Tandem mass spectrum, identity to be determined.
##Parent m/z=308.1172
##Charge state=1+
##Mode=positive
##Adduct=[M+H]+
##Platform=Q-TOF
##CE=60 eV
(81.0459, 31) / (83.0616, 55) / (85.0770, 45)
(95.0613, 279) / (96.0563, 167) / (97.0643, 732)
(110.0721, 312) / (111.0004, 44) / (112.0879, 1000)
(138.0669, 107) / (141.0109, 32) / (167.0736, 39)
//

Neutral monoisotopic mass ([M+H]+): 308.1172 - 1.0073 = 307.1099 Da
Mass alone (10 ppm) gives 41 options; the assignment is C15H18ClN3O2, error +3.8 ppm, RDBE 8.
Annotated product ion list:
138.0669 C6H8N3O+, loss of C9H11ClO
112.0879 C5H10N3+, loss of C10H9ClO2
110.0721 C5H8N3+, loss of C10H11ClO2
96.0563 C4H6N3+, loss of C11H13ClO2
95.0613 C5H7N2+, loss of C10H12ClNO2
Matched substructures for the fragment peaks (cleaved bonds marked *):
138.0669 *C(=O)Nc1cc(C)nn1C
112.0879 *Nc1cc(C)nn1C
110.0721 *Nc1cc(C)nn1C
95.0613 *c1cc(C)nn1C
Structure: Cc1cc(NC(=O)CCCOc2ccccc2Cl)n(C)n1 (C15H18ClN3O2).
